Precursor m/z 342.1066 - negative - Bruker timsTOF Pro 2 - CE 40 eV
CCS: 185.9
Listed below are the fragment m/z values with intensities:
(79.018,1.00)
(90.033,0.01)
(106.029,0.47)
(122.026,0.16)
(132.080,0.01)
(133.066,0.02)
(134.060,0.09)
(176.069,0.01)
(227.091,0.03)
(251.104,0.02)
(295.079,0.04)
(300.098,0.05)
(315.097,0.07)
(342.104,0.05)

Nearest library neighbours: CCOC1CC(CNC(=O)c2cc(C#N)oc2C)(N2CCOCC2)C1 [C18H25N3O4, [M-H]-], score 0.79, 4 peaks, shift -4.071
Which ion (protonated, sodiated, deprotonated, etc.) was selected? [M-H]-
Write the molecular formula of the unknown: C15H16F3N3O3
Determine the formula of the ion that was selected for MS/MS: C15H15F3N3O3-
Interpreted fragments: 134.060 C8H8NO-; 106.029 C6H4NO-; 79.018 C5H3O-
What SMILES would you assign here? CC(=O)N1CC(NC(=O)c2cc(C#N)oc2C)CCC1C(F)(F)F
